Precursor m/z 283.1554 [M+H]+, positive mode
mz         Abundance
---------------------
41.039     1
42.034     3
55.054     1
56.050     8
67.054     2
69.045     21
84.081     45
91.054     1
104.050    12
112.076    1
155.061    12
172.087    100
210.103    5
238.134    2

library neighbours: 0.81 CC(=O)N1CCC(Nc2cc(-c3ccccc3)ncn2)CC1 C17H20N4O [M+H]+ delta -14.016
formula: C16H18N4O
precursor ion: C16H19N4O+
rdbe: 10
smiles: c1ccccc1-c1nccc(NC2CCCCNC2=O)n1
instrument: Orbitrap ID-X
collision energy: 60% (normalized)
